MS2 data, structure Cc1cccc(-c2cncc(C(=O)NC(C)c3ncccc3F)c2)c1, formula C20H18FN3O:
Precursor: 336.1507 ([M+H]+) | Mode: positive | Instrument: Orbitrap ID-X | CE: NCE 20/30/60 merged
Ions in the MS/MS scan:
107.049; 314
124.056; 805 <C7H7FN+>
167.073; 549 <C12H9N+>
168.081; 354 <C12H10N+>
186.091; 554
196.076; 999 <C13H10NO+>
213.102; 450 <C13H13N2O+>
336.150; 878 <C20H19FN3O+>
